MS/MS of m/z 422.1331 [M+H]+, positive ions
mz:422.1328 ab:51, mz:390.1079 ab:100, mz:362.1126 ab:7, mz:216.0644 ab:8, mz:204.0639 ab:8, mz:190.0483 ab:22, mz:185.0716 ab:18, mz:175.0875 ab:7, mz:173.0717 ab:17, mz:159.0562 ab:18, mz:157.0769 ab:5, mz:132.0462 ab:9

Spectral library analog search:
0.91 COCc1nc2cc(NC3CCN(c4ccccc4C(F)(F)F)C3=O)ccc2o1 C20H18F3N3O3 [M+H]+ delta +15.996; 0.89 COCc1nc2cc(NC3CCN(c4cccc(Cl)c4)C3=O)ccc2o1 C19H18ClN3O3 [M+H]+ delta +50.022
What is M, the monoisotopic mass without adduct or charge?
421.1249
Formulas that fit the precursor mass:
C16H20N7O5P (-1.3 ppm), C20H18F3N3O4 (+2.1 ppm), C15H29Cl2NO8 (-2.8 ppm), C20H21F2N3O3S (-3.2 ppm), C11H26F2N7O2PS2 (-8.7 ppm); 197 CHNOPSFCl formulas within 10 ppm
MolecularFormula:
C20H18F3N3O4
Tentative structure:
COCc1nc2cc(NC3CCN(c4cccc(OC(F)(F)F)c4)C3=O)ccc2o1
Which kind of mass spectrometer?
Bruker timsTOF Pro 2
Energy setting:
stepped 20/40/60 eV
CCS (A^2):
204.0
